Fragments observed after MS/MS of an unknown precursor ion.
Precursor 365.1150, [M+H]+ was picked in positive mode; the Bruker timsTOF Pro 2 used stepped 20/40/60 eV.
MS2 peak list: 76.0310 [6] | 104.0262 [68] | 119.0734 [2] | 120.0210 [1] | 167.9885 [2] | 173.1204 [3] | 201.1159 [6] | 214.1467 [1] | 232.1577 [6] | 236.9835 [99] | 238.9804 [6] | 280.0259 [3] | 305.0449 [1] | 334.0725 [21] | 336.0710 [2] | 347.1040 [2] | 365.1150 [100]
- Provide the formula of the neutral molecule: C15H19F3N2O3S
- Tentative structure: CNCC1CCCN(C(=O)c2ccc(S(=O)(=O)C(F)(F)F)cc2)C1
